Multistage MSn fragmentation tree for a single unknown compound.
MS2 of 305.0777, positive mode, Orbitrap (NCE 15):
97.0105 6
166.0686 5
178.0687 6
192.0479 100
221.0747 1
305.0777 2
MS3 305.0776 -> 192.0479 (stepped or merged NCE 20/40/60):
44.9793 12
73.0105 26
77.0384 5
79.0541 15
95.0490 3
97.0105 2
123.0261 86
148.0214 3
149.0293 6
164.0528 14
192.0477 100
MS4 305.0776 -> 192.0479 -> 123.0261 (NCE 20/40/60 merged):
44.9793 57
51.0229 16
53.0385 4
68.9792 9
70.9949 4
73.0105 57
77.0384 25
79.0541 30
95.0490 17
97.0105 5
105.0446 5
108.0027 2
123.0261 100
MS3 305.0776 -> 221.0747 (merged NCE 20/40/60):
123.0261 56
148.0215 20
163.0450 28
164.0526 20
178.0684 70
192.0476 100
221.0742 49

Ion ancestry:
C15H17N2OS2+ -(C5H7NS)-> C10H10NOS+
C15H17N2OS2+ -(C4H4S)-> C11H13N2OS+
PRECURSOR_TYPE: [M+H]+. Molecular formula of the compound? C15H16N2OS2. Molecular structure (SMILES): CCc1cc2c(cc(C(=O)NCc3cccs3)n2C)s1. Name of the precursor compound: 2-ETHYL-4-METHYL-N-[(THIOPHEN-2-YL)METHYL]-4H-THIENO[3,2-B]PYRROLE-5-CARBOXAMIDE.
